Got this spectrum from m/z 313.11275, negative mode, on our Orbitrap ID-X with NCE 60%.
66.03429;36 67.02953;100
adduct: [M-H]-
candidate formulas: C16H18N4OS (-0.3 ppm), C15H20ClFN2O2 (+0.9 ppm), C14H20FN2O3P (+1.5 ppm), C15H22O5S (+3.9 ppm), C14H25Cl2FO2 (-4.9 ppm); 23 CHNOPSFCl formulas within 5 ppm
formula: C16H18N4OS
fragments: 67.02953 C3H3N2-, 66.03429 C4H4N-
name: EiM08-39310
smiles: O=C(CC(c1ccsc1)n1cccc1)NCCn1ccnc1
